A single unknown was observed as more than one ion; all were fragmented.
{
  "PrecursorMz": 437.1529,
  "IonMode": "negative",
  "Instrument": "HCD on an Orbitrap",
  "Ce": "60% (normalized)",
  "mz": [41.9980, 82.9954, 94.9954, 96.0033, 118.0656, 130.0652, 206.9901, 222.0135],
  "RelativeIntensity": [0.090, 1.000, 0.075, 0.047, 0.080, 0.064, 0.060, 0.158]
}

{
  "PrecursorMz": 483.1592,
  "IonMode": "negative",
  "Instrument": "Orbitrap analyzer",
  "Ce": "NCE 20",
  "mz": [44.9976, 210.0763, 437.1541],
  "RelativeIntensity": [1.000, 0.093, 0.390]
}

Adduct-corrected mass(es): 438.1602 from 437.1529 as [M-H]-; 438.1610 from 483.1592 as [M+HCOO]-.
Question: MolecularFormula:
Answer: C24H26N2O4S
Question: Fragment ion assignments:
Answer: from the [M-H]- precursor, 130.0652 C9H8N-; 118.0656 C8H8N-; 94.9954 C5H3S-; 82.9954 C4H3S-; 41.9980 CNO-
Question: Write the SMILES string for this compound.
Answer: c12ccccc1CCN2C(CNC(=O)c1cc(OC)c(OC)c(OC)c1)c1cccs1
